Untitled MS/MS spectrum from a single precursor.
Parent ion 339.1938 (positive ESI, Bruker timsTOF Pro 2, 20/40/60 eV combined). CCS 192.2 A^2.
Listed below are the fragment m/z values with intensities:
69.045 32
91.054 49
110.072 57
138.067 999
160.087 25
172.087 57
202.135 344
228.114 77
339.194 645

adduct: [M+H]+
formula: C18H22N6O
smiles: Cc1cc(NC(=O)c2nc(C)n(-c3ccccc3C(C)C)n2)n(C)n1
